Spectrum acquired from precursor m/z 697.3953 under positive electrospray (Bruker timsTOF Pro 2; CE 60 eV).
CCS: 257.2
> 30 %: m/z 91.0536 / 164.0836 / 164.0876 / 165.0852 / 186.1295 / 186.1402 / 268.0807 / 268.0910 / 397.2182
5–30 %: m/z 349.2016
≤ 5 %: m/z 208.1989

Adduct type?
[2M+H]+
Molecular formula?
C21H24N4O
SMILES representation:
c1cccc(C2=CC3CCC(C2)N3C(=O)Nc2cn(C)nc2C2CC2)c1
